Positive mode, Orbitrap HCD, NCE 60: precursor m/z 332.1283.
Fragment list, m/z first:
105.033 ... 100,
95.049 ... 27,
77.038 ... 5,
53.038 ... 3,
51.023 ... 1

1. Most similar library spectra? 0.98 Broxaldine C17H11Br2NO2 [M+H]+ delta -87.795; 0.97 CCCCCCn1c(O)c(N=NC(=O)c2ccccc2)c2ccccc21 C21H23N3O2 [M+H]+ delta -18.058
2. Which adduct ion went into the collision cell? [M+H]+
3. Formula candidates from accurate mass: C12H19FN5O3P (+0.2 ppm), C21H17NO3 (+0.5 ppm), C11H23FNO7P (+4.2 ppm); 30 CHNOPSFCl formulas within 5 ppm
4. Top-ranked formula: C21H17NO3
5. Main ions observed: 105.033 C7H5O+; 95.049 C6H7O+; 77.038 C6H5+
6. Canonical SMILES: Cc1ccc(NC(=O)c2ccccc2)cc1OC(=O)c1ccccc1
7. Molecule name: 5-(benzoylamino)-2-methylphenylbenzoate
